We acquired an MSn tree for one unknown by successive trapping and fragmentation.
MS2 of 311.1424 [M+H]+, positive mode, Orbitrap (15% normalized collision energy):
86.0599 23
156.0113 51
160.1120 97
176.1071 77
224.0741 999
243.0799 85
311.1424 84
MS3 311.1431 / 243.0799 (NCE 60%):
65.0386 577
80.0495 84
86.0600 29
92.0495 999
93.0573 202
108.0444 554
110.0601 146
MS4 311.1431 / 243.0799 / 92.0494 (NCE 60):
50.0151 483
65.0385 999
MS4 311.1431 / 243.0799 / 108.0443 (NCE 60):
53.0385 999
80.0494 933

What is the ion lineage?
C15H23N2O3S+, minus C5H8 gives C10H15N2O3S+, minus C4H9NO3S gives C6H6N+
{"formula": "C15H22N2O3S", "smiles": "O1CCN(S(=O)(=O)c2ccc(NC3CCCC3)cc2)CC1"}
